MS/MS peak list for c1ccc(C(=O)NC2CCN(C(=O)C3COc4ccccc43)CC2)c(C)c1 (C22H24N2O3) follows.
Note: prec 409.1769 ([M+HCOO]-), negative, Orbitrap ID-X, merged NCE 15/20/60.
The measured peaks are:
44.9977/100
363.1708/80
217.1341/38
41.9981/9
91.0550/7
70.0294/4
119.0499/3
